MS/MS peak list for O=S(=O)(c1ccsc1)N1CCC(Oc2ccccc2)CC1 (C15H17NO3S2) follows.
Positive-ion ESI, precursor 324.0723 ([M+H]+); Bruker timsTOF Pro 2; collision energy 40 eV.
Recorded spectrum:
tall: 146.9577 [C4H3O2S2+] | medium: 82.0661 [C5H8N+] / 82.9961 [C4H3S+] / 84.0819 [C5H10N+] / 98.9909 / 175.9842 [C5H6NO2S2+] | short: 76.9524
CCS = 171.5
